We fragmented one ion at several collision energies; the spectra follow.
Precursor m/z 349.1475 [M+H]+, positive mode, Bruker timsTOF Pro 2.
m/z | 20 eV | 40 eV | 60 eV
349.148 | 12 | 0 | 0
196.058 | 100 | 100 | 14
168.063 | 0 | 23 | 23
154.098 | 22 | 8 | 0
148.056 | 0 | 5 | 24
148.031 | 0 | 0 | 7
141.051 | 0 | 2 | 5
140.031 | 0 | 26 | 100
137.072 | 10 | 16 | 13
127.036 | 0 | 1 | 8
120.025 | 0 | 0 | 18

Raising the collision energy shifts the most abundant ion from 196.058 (C10H8F2NO+) to 140.031 (C7H4F2N+).
- For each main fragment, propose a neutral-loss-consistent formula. 196.058 C10H8F2NO+, 168.063 C9H8F2N+, 148.056 C9H7FN+, 140.031 C7H4F2N+, 120.025 C7H3FN+
- Assigned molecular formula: C17H18F2N4O2
- Suggested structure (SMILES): CC(C)c1[nH]ncc1C(=O)NC1CC(=O)N(c2c(F)cccc2F)C1
